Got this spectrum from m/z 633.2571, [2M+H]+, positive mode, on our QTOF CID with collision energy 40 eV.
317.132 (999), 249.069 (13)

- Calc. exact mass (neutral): 316.1245
- State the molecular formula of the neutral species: C17H20N2O2S
- Suggested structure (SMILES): CC(C1CC1)N(C(=O)Cn1ccc(=O)c2sccc21)C1CC1
